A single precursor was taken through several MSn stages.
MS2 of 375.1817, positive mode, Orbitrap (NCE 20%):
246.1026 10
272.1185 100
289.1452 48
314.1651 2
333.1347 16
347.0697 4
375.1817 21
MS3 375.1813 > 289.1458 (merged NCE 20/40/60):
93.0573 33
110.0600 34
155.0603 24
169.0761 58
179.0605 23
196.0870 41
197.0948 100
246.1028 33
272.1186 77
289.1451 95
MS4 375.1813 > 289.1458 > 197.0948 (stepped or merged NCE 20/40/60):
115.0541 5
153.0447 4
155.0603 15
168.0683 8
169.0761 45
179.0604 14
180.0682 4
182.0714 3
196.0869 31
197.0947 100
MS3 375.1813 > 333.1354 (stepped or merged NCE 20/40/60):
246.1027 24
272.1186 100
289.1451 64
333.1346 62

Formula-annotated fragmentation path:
C22H23N4O2+ -(C4H6O2)-> C18H17N4+ -(C6H6N)-> C12H11N3+
C22H23N4O2+ -(C3H6)-> C19H17N4O2+
{"adduct": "[M+H]+", "formula": "C22H22N4O2", "smiles": "CC(C)OC(=O)NC1Cc2c(n(Cc3ccccn3)c3ccc(C#N)cc23)C1"}
